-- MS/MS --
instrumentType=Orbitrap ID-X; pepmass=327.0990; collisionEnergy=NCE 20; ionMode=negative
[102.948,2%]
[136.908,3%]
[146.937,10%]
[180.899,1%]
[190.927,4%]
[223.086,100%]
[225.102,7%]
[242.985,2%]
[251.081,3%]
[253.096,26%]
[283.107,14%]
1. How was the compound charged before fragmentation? [M-H]-
2. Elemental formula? C17H16N2O5
3. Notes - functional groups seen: carboxylic acid, methoxy, benzene ring, pyridine
4. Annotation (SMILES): COc1cc2nc(O)c3c(C)nc(C)c(C(=O)O)c3c2cc1OC
